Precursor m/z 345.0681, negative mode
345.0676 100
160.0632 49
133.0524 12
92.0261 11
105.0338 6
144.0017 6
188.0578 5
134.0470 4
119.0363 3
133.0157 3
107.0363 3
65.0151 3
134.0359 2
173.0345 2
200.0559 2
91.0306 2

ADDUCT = [M-H]-
FORMULA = C15H12ClFN6O
FRAGMENTS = 188.0578 C8H6N5O-; 160.0632 C7H6N5-; 144.0017 C6H4ClFN-; 134.0470 C5H4N5-; 133.0524 C6H5N4-
RDBE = 12
SMILES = c1cc(F)c(Cl)cc1N1CCC(Nc2ncnc3[nH]ncc23)C1=O
INSTRUMENT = Bruker timsTOF Pro 2
COLLISION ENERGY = 20/40/60 eV combined
CCS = 181.3
